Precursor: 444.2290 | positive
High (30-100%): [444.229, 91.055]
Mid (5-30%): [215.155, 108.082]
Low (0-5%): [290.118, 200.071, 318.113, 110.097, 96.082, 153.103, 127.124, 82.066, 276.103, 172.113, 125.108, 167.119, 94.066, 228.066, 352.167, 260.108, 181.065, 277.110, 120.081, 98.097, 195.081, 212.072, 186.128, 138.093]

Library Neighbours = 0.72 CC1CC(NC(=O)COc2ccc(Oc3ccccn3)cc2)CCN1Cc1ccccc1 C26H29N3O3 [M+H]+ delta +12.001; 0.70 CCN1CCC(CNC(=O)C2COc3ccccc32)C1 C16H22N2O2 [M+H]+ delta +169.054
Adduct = [M+H]+
Candidate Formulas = C20H35ClN5O2P (+0.1 ppm), C27H29N3O3 (+1.9 ppm), C15H29F4N9S (+3.3 ppm), C19H33N5O5S (+3.3 ppm), C18H37NO9S (+6.4 ppm); 116 CHNOPSFCl formulas within 10 ppm
Formula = C27H29N3O3
Groups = amide, tertiary amine, benzene ring, pyridine, pyrrolidine
Smiles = O=C(COc1ccc(Oc2ccccn2)cc1)N1CCC2(CCN(Cc3ccccc3)C2)C1
Instrument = Bruker timsTOF Pro 2
Collision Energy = 20/40/60 eV combined
Ccs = 195.8
